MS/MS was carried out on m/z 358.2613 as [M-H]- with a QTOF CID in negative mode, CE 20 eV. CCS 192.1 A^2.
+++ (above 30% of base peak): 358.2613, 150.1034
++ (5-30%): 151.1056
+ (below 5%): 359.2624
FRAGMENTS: 150.1034 C8H12N3-
FORMULA: C20H33N5O
SMILES: O=C(NCC1CCCN1C1CCCCC1)N1CCCCC1c1cc[nH]n1
NAME: N-[(1-cyclohexylpyrrolidin-2-yl)methyl]-2-(1H-pyrazol-3-yl)piperidine-1-carboxamide
